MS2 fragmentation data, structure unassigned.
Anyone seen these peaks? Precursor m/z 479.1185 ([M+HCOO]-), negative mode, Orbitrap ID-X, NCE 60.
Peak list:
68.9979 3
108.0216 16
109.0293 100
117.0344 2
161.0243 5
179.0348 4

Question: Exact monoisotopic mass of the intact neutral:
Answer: 434.1213
Question: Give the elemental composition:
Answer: C21H22O10
Question: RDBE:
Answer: 11
Question: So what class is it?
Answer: Lipids and lipid-like molecules > Saccharolipids
Question: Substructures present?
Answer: ester, ketone, phenol, alcohol, glycoside, benzene ring
Question: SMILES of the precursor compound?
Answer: O=C1C=CC(O)(C=CC(=O)OCC2OC(Oc3ccc(O)cc3)C(O)C(O)C2O)C=C1
Question: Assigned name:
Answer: Robustaside D
Question: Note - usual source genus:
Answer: Grevillea
